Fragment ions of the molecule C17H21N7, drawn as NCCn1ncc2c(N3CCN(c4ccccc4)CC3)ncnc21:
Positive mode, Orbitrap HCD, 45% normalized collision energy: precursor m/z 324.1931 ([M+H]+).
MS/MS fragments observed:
# large [> 30 %]
281.151 [C15H17N6+]; 307.167 [C17H19N6+]
# medium [5–30 %]
162.077 [C7H8N5+]; 188.093 [C9H10N5+]; 205.120 [C9H13N6+]; 324.193 [C17H22N7+]
# small [≤ 5 %]
104.049 [C7H6N+]; 120.081 [C8H10N+]; 121.051 [C5H5N4+]; 146.096 [C10H12N+]; 147.067 [C7H7N4+]; 161.107 [C10H13N2+]; 214.109 [C11H12N5+]; 231.136 [C11H15N6+]
